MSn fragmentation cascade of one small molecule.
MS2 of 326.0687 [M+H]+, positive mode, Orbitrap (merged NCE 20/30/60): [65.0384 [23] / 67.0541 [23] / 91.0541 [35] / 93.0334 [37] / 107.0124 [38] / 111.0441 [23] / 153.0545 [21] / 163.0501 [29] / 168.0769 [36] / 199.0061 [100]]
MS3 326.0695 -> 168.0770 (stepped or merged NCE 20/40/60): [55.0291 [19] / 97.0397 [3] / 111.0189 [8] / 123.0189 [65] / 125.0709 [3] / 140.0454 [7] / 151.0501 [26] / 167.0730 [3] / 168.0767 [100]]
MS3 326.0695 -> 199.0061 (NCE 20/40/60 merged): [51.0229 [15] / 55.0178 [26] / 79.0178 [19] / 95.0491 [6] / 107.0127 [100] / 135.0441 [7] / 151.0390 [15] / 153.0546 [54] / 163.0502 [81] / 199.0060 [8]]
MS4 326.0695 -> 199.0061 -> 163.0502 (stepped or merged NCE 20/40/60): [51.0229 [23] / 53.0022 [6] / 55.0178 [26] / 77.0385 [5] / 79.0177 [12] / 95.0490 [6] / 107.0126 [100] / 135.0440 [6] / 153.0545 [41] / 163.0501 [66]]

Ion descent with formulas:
C14H16NO6S+ -(C6H9NO2)-> C8H7O4S+
formula: C14H15NO6S
smiles: C1C(NS(=O)(=O)c2ccc3c(c2)OCCO3)C=CC1C(=O)O
